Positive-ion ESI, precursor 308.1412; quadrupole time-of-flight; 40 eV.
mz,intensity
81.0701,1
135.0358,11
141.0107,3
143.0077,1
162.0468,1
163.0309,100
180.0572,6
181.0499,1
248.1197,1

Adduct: [M+H]+
Formula: C15H18FN3O3
Smiles: COC(=O)C(NC(=O)c1nc2ccccn2c1F)C(C)(C)C
Name: methyl (2S)-2-({3-fluoroimidazo[1,2-a]pyridin-2-yl}formamido)-3,3-dimethylbutanoate
